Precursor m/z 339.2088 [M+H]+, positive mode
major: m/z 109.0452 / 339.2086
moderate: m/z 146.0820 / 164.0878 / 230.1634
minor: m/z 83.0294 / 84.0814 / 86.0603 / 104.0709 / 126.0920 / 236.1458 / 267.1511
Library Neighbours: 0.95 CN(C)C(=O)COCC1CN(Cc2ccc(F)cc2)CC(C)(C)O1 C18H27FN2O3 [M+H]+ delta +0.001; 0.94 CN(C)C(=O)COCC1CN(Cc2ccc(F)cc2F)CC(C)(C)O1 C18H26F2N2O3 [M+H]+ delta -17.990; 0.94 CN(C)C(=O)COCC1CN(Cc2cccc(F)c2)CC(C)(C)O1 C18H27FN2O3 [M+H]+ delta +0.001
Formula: C18H27FN2O3
Precursor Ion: C18H28FN2O3+
Fragments: 230.1634 C11H22N2O3+, 164.0878 C10H11FN+, 146.0820 C6H12NO3+, 126.0920 C7H12NO+, 109.0452 C7H6F+, 104.0709 C4H10NO2+, 86.0603 C4H8NO+, 84.0814 C5H10N+
Smiles: CN(C)C(=O)COCC1CN(Cc2ccccc2F)CC(C)(C)O1
Instrument: Bruker timsTOF Pro 2
Collision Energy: stepped 20/40/60 eV
Ccs: 179.0
